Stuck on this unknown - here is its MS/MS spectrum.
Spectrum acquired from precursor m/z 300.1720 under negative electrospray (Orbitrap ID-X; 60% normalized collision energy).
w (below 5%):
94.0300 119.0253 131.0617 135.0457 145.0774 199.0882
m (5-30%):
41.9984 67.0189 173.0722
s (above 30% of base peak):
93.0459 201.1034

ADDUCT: [M-H]-
NEUTRAL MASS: 301.1790
PRECURSOR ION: C17H22N3O2-
DIAGNOSTIC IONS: 41.9984 = cyanate
FORMULA: C17H23N3O2
SMILES: O=C(Nc1ccncc1)C1CCCCC1C(=O)N1CCCC1
